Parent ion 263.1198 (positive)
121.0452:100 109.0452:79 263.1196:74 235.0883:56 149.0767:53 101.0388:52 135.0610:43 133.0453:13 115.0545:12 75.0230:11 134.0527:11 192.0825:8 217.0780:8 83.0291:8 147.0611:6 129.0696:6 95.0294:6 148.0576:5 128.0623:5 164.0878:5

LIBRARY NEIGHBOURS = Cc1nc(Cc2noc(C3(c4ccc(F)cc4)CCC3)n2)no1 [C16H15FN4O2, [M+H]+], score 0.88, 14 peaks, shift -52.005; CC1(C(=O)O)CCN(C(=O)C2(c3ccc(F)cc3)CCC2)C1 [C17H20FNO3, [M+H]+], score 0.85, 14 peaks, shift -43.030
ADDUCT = [M+H]+
CANDIDATE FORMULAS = C15H19O2P (+1.0 ppm), C6H17ClF2N6O (+1.8 ppm), C14H15FN2O2 (+2.9 ppm), C13H20ClFO2 (-4.1 ppm), C9H16ClFN6 (+6.2 ppm); 18 CHNOPSFCl formulas within 10 ppm
FORMULA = C14H15FN2O2
PRECURSOR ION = C14H16FN2O2+
NEUTRAL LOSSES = C2H4 (ethylene) to 235.0883
RDBE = 8
GROUPS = alcohol, benzene ring, aryl fluoride
NAME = 2-{5-[1-(3-fluorophenyl)cyclobutyl]-1,2,4-oxadiazol-3-yl}ethan-1-ol
SMILES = OCCc1noc(C2(c3cccc(F)c3)CCC2)n1
INSTRUMENT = Bruker timsTOF Pro 2
COLLISION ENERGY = stepped 20/40/60 eV
CCS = 155.3
